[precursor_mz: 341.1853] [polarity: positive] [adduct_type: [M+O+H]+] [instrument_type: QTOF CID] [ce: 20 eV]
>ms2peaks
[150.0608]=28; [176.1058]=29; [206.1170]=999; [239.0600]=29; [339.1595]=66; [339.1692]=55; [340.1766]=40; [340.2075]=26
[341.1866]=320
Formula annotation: C20H24N2O2. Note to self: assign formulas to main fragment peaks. 206.1170 C12H16NO2+. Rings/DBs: 10. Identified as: N-[2-(2,3-dihydro-1H-indol-1-yl)propyl]-3-(methoxymethyl)benzamide. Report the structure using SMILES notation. COCc1cccc(C(=O)NCC(C)N2CCc3ccccc32)c1.
